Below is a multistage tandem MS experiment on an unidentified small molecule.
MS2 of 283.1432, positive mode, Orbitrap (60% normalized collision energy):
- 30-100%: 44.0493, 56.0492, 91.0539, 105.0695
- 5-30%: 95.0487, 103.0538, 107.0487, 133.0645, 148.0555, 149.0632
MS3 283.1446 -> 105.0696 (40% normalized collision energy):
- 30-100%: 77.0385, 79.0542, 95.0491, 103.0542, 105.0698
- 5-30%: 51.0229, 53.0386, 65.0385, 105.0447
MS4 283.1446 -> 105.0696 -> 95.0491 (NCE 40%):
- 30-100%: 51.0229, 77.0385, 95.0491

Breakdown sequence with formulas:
C17H19N2O2+ -(C9H10N2O2)-> C8H9+
- What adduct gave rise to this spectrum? [M+H]+
- Write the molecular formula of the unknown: C17H18N2O2
- What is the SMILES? O=C(NCc1ccccc1)N1CCOc2ccccc2C1
